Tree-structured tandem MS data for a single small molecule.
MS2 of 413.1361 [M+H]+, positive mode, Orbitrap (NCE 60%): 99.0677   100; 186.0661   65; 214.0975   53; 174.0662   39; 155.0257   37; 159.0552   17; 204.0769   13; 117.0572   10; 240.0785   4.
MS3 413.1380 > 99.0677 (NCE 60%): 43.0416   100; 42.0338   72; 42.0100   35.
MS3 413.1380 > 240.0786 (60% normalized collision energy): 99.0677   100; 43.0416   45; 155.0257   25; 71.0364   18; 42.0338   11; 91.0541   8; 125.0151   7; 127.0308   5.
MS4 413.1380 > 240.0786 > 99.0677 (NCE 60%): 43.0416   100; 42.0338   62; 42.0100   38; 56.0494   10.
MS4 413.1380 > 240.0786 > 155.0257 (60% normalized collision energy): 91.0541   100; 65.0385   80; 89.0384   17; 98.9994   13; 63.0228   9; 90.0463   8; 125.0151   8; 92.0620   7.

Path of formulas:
C21H22ClN4O3+ -(C16H13ClN3O2)-> C5H9NO+
C21H22ClN4O3+ -(C9H7N3O)-> C12H15ClNO2+ -(C7H6ClO)-> C5H9NO+
C21H22ClN4O3+ -(C9H7N3O)-> C12H15ClNO2+ -(C4H7NO)-> C8H8ClO+
Question: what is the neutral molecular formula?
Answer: C21H21ClN4O3
Question: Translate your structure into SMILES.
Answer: Cc1cc(OCC(=O)NCCCn2nc(-c3ccncc3)ccc2=O)ccc1Cl
